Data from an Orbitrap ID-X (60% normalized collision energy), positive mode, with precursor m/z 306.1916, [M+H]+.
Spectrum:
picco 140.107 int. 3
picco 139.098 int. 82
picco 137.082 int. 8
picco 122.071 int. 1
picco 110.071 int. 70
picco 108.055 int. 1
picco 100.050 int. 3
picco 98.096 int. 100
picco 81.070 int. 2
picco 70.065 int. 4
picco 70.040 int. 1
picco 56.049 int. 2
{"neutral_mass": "305.1852", "precursor_ion": "C15H24N5O2+", "fragments": "140.107 C8H14NO+, 139.098 C6H11N4+, 137.082 C6H9N4+, 110.071 C5H8N3+, 98.096 C6H12N+, 70.065 C4H8N+", "diagnostic_ions": "70.065 = pyrrolinium (proline/pyrrolidine immonium)", "formula": "C15H23N5O2", "rdbe": "7", "groups": "amide; pyrrolidine", "smiles": "CC(=O)NC1(C(=O)N2CCC(c3ncn[nH]3)C2)CCCCC1"}
